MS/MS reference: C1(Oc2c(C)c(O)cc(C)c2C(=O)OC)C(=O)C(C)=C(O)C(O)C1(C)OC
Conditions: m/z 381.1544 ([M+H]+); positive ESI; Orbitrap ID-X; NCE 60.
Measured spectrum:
165.055 999
107.049 785
79.054 499
95.049 108
81.070 93
135.044 90
125.060 88
109.065 82
